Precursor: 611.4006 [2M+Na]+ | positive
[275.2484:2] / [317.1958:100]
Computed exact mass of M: 294.2056. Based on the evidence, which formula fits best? C15H26N4O2. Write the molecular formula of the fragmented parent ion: C30H52N8NaO4+. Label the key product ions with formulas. 317.1958 C15H26N4NaO2+. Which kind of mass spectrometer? Bruker timsTOF Pro 2. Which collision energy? 60 eV. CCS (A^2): 246.3.
